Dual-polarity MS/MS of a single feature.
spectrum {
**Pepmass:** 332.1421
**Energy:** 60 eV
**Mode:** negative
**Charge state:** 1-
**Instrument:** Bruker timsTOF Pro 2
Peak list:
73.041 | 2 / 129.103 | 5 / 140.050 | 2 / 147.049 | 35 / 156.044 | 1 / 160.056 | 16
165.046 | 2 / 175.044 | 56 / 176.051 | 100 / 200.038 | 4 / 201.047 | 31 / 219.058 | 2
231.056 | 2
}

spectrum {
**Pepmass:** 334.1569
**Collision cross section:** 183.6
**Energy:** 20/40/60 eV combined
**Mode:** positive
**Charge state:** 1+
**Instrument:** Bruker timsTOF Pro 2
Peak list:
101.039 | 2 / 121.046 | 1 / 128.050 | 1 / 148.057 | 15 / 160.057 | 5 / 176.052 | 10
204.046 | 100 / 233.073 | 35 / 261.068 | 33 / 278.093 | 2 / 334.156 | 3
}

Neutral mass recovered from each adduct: 333.1494 from 332.1421 as [M-H]-, 333.1496 from 334.1569 as [M+H]+.
What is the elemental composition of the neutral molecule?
C17H20FN3O3
Major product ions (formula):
from the [M-H]- precursor, 201.047 C11H6FN2O-; 176.051 C10H7FNO-; 175.044 C10H6FNO-; 160.056 C10H7FN-; 147.049 C9H6FN-
In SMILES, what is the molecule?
Cc1cc(F)cc2c(=O)c(C(=O)NCC(=O)NC(C)(C)C)c[nH]c12
